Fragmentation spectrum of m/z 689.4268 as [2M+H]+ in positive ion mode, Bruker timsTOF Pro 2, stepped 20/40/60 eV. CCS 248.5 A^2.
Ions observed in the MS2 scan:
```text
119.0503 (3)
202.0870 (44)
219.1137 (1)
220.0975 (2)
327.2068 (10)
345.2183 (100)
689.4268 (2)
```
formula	C20H28N2O3
smiles	O=C(NCC1CCCC(CO)C1)c1cccc(CN2CCCC2=O)c1
name	N-{[(1S,3R)-3-(hydroxymethyl)cyclohexyl]methyl}-3-[(2-oxopyrrolidin-1-yl)methyl]benzamide
